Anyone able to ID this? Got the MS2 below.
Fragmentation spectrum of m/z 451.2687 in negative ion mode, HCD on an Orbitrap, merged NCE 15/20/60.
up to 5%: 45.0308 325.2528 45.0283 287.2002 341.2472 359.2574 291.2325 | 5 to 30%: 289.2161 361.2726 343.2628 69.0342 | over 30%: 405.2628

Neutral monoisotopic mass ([M+HCOO]-): 451.2687 - 44.9982 = 406.2705 Da
A 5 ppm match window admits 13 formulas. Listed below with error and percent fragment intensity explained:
C18H39N4O4P -1.0 ppm, 84%
C18H31FN10 -3.0 ppm, 86%
C24H38O5 -3.5 ppm, 96%
C20H34F4N4 -3.6 ppm, 94%
Parsimony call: C24H38O5 (-3.5 ppm, RDBE 6) beats C20H34F4N4, which covers the fragments equally but needs more heteroatom kinds.
Product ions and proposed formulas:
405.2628 C24H37O5-, loss of formic acid from the adduct (CH2O2)
361.2726 C23H37O3-, loss of C2H2O4
343.2628 C23H35O2-, loss of C2H4O5
289.2161 C19H29O2-, loss of C6H10O5
69.0342 C4H5O-, loss of C21H34O6
What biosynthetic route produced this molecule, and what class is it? Terpenoids; Steroids
The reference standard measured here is 7 alpha,12alpha-Dihydroxy-3-ketocholanic acid, C24H38O5, CC(CCC(=O)O)C1CCC2C3C(O)CC4CC(=O)CCC4(C)C3CC(O)C12C.
